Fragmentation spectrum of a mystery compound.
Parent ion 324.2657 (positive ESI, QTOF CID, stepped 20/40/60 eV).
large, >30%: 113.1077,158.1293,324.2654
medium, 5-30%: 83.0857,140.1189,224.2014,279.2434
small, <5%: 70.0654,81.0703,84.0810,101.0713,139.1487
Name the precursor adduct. [M+H]+. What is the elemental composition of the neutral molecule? C18H33N3O2. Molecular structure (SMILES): CC(C)(C)C1CCC(C(=O)N2CCCN(CC(N)=O)CC2)CC1. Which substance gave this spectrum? 2-[4-(4-tert-butylcyclohexanecarbonyl)-1,4-diazepan-1-yl]acetamide.
